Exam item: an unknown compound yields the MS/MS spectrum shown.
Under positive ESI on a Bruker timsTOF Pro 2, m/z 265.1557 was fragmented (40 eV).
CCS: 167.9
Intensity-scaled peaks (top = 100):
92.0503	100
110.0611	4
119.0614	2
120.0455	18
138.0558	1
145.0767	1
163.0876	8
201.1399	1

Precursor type [M+H]+; M(neutral) = 265.1557 - 1.0073 = 264.1484 Da.
Candidates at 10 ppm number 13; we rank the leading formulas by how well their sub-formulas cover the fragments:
C14H20N2O3 +3.9 ppm, 99%
C12H17FN6 -5.5 ppm, 77%
C7H17FN8O2 +9.7 ppm, 9%
C8H21N6O2P +7.8 ppm, 8%
Assigning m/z 120.0455 as C7H6NO+ works for C14H20N2O3; the same peak has no subformula in C12H17FN6.
Going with C14H20N2O3 here - most fragments fit it, +3.9 ppm off, RDBE 6.
Explained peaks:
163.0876 C9H11N2O+, loss of C5H10O2
120.0455 C7H6NO+, loss of C7H15NO2
110.0611 C6H8NO+, loss of C8H13NO2
92.0503 C6H6N+, loss of C8H15NO3
Pieces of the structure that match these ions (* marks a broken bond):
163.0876 *CC(*)NC(=O)c1cccc(C)n1
120.0455 *C(=O)c1cccc(C)n1
92.0503 *c1cccc(C)n1
So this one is 4,4-dimethyl-2-[(6-methylpyridin-2-yl)formamido]pentanoic acid, C14H20N2O3, with SMILES Cc1cccc(C(=O)NC(CC(C)(C)C)C(=O)O)n1.
Isomers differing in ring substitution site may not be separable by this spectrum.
